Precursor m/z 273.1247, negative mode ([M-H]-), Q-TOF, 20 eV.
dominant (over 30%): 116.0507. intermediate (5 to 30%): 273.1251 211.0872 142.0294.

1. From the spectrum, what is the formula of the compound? C15H18N2O3
2. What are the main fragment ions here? 211.0872 C13H11N2O-, 142.0294 C9H4NO-, 116.0507 C8H6N-
3. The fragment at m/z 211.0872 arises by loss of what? C2H6O2
4. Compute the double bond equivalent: 8
5. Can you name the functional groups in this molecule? amide; alcohol; methoxy; nitrile; benzene ring; pyrrolidine
6. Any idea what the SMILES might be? O(C)C1CC(CO)N(C(=O)Cc2ccc(C#N)cc2)C1
